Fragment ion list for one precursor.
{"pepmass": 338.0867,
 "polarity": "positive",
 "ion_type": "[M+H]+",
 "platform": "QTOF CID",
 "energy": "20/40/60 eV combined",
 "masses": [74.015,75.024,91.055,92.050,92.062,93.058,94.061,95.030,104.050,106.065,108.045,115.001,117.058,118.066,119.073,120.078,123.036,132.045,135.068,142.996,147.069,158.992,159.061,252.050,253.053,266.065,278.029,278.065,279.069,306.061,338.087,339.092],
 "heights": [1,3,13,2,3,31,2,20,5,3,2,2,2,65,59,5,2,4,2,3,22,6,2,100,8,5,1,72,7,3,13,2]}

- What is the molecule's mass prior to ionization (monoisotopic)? 337.0784
- Elemental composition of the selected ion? C16H17FNO4S+
- Which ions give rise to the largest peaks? 278.065 C14H13FNO2S+; 252.050 C12H11FNO2S+; 158.992 C6H4FO2S+; 119.073 C8H9N+; 95.030 C6H4F+
- Any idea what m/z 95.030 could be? C6H4F+
- Which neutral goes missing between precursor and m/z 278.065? C2H4O2
- Provide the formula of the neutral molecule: C16H16FNO4S
- Determine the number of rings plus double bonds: 9
- Structural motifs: amide; methoxy; benzene ring; aryl fluoride
- Name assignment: N-[4-(4-fluorobenzenesulfonyl)phenyl]-2-methoxypropanamide
- Assigned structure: COC(C)C(=O)Nc1ccc(S(=O)(=O)c2ccc(F)cc2)cc1
